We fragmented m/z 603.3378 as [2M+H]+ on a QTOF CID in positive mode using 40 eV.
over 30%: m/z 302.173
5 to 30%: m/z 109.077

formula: C14H19N7O
fragments: 302.173 C14H20N7O+, 109.077 C6H9N2+
smiles: Cn1ncc2c1CCCN(C(=O)c1nc3n(n1)CCCN3)C2
